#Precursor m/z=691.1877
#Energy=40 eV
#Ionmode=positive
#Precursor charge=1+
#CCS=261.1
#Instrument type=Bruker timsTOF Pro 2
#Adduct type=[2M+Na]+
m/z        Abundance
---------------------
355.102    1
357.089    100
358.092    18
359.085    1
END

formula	C16H18N2O4S
